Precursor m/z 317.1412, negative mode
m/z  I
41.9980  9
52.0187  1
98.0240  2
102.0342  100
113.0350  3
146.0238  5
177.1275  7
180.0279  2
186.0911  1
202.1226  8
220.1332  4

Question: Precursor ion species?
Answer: [M-H]-
Question: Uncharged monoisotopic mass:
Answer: 318.1481
Question: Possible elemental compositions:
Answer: C8H23FN6O4S (-0.2 ppm), C19H18N4O (+1.3 ppm), C15H23FO6 (+1.9 ppm); 19 CHNOPSFCl formulas within 5 ppm
Question: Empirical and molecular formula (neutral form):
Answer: C19H18N4O
Question: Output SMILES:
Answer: CC(C)n1cnc2cc(CNC(=O)c3ccc(C#N)cc3)ccc21
Question: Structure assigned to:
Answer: 4-CYANO-N-{[1-(PROPAN-2-YL)-1H-1,3-BENZODIAZOL-5-YL]METHYL}BENZAMIDE
Question: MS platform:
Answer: Orbitrap ID-X
Question: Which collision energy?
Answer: 60% (normalized)
